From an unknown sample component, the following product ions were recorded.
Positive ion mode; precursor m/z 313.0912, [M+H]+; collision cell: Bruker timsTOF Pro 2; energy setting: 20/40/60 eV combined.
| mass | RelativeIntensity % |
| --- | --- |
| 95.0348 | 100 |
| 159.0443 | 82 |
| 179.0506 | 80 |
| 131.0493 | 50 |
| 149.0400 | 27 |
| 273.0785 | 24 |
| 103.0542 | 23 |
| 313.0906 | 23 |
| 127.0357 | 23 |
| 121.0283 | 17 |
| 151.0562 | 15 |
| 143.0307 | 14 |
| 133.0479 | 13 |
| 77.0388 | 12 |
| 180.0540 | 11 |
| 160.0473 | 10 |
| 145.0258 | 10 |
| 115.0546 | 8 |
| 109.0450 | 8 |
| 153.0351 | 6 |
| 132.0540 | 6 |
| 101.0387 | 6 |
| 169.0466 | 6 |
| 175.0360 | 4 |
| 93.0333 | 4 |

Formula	C13H11F3N4O2
Name	1-{2-hydroxy-3-[2-(trifluoromethyl)phenoxy]propyl}-1H-1,2,4-triazole-3-carbonitrile
Smiles	N#Cc1ncn(CC(O)COc2ccccc2C(F)(F)F)n1
